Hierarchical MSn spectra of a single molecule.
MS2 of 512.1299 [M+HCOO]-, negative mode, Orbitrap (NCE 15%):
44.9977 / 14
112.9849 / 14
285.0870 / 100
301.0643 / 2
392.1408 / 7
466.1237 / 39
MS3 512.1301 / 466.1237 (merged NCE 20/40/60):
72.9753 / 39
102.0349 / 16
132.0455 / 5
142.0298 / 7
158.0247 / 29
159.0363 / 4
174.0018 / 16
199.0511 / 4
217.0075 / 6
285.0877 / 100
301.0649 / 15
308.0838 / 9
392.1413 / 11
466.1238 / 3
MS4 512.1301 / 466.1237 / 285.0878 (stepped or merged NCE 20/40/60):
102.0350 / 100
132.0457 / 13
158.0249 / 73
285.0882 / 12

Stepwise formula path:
C25H23FN3O6S-, minus CH2O2 gives C24H21FN3O4S-
Molecular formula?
C24H22FN3O4S
Q: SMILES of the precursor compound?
c1(SCC(=O)NCc2ccc(F)cc2)nc2c(oc3ccccc32)c(=O)n1CC1CCCO1
